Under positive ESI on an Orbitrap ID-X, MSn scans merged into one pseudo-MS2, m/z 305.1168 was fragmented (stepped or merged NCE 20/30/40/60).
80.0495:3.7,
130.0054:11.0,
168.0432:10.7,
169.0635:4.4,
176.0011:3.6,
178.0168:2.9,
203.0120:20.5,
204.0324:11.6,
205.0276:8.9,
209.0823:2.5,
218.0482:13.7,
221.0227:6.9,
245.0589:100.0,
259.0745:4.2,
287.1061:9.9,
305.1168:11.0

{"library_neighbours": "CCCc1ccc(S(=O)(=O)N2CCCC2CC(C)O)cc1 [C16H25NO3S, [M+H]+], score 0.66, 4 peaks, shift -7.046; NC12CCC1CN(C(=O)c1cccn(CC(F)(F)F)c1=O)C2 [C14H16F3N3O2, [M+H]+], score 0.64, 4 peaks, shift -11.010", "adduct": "[M+H]+", "neutral_mass": "304.1091", "formula": "C15H17ClN4O", "fragments": "287.1061 C15H16ClN4+; 245.0589 C12H10ClN4+; 218.0482 C11H9ClN3+; 205.0276 C9H6ClN4+; 204.0324 C10H7ClN3+; 203.0120 C9H4ClN4+; 169.0635 C10H7N3+; 168.0432 C9H4N4+", "neutral_losses": "H2O (water) to 287.1061", "name": "7-chloro-2-[2-(2-hydroxypropyl)pyrrolidin-1-yl]imidazo[1,2-a]pyridine-3-carbonitrile", "smiles": "CC(O)CC1CCCN1c1nc2cc(Cl)ccn2c1C#N"}
